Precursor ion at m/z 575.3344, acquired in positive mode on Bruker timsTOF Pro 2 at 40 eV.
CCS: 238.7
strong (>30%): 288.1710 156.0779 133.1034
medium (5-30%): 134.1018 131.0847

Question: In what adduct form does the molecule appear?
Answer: [2M+H]+
Question: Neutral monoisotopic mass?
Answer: 287.1634
Question: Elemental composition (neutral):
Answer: C16H21N3O2
Question: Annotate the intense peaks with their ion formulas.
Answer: 288.1710 C16H22N3O2+; 156.0779 C6H10N3O2+; 131.0847 C10H11+
Question: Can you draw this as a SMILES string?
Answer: Cc1cc(C)cc(C(C)NC(=O)NCc2cc(C)no2)c1
Question: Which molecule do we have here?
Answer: 1-[1-(3,5-dimethylphenyl)ethyl]-3-[(3-methyl-1,2-oxazol-5-yl)methyl]urea
